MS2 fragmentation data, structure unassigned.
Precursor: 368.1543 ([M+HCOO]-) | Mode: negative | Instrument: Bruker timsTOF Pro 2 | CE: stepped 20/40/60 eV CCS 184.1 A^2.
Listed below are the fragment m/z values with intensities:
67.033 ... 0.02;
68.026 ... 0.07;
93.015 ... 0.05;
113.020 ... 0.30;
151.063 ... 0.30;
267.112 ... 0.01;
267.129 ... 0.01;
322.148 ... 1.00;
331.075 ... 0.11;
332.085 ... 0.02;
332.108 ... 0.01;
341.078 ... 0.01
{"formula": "C15H19F2N5O", "smiles": "CC(c1ccc(F)c(F)c1)N(C)C(=O)NCCCn1cncn1"}
